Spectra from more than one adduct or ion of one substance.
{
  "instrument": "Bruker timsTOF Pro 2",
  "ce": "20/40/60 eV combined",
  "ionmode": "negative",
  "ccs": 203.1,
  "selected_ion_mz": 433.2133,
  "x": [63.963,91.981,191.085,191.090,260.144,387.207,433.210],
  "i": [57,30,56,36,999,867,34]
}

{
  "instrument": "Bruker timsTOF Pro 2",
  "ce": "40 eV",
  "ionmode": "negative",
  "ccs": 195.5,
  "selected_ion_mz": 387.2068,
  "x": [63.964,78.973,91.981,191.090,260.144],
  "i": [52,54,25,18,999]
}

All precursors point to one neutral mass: 388.2151 from 433.2133 as [M+HCOO]-; 388.2141 from 387.2068 as [M-H]-.
Q: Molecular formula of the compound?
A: C17H32N4O4S
Q: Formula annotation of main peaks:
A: from the [M-H]- precursor, 260.144 C11H22N3O2S-; 78.973 HNO2S-; 63.964 O2S-
Q: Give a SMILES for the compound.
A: CN(C1CCCCC1)S(=O)(=O)N1CCN(C(=O)NC2CCOCC2)CC1
